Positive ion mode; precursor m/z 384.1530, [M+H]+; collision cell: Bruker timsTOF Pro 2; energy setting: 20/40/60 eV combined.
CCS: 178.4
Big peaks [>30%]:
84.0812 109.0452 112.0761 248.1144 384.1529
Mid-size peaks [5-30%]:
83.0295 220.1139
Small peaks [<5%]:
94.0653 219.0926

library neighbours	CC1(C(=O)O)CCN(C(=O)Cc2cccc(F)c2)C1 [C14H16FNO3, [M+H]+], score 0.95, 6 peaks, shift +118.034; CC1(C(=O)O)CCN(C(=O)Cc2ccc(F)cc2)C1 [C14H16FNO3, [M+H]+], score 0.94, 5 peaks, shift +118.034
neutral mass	383.1445
formula	C21H19F2N3O2
fragments	112.0761 C6H10NO+; 109.0452 C7H6F+; 84.0812 C5H10N+
diagnostic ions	109.0452 = fluorobenzyl; 84.0812 = tetrahydropyridinium (piperidine type)
groups	amide, benzene ring, piperidine, aryl fluoride
smiles	O=C(Cc1ccccc1F)N1CCCC(c2nc(-c3ccc(F)cc3)no2)C1
name	2-(2-fluorophenyl)-1-{3-[3-(4-fluorophenyl)-1,2,4-oxadiazol-5-yl]piperidin-1-yl}ethan-1-one
